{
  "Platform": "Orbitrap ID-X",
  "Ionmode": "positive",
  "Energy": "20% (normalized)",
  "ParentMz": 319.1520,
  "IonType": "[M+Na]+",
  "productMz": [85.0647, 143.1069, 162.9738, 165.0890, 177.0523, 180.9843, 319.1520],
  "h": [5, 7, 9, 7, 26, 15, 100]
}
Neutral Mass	296.1624
Formula	C16H24O5
Precursor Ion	C16H24NaO5+
Fragments	177.0523 C8H10NaO3+; 165.0890 C8H14NaO2+; 143.1069 C8H15O2+; 85.0647 C5H9O+
Class	Organic oxygen compounds > Organooxygen compounds > Alcohols and polyols
Np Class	Terpenoids / Meroterpenoids / Miscellaneous meroterpenoids
Smiles	COC1C(=O)CCC2(CO2)C1(O)C1(C)OC1CC=C(C)C
Name	Ovalicin
